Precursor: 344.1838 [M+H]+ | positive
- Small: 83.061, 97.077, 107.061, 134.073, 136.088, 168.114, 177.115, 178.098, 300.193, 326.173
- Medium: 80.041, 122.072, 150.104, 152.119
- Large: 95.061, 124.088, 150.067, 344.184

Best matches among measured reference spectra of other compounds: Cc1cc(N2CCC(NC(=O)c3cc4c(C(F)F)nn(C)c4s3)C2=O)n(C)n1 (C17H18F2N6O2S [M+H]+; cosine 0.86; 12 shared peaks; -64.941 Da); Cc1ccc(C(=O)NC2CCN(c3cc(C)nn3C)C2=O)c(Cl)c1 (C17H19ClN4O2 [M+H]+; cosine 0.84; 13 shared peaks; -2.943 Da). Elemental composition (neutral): C16H21N7O2. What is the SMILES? Cc1cc(N2CCC(NC(=O)c3cnc(N(C)C)cn3)C2=O)n(C)n1. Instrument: Bruker timsTOF Pro 2. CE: stepped 20/40/60 eV. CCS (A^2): 188.4.
